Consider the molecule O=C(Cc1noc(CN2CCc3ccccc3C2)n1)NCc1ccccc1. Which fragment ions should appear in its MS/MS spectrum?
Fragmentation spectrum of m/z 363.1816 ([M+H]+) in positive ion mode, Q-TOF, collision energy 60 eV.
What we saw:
(146.097,100%)
(117.070,36%)
(131.073,25%)
(119.086,23%)
(105.070,19%)
(91.055,13%)
(130.066,13%)
(144.081,13%)
